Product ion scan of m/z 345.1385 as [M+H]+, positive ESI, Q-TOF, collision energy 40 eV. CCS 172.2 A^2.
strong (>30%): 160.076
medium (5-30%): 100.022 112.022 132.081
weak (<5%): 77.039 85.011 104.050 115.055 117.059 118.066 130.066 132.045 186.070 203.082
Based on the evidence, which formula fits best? C17H20N4O2S
Groups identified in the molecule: lactam; urea; benzene ring; thiazole
Give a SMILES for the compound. Cc1ncsc1CN(C)C(=O)NC1CC(=O)N(c2ccccc2)C1
